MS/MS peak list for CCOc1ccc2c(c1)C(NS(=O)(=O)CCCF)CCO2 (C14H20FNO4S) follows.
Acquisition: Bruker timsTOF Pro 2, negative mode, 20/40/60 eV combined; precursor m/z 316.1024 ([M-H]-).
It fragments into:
mzs = [105.002, 125.008, 133.017, 134.025, 135.033, 164.072, 256.064, 259.032, 268.065, 288.071, 296.096, 316.102]
intensities = [24, 19, 41, 73, 62, 24, 71, 69, 44, 93, 100, 76]
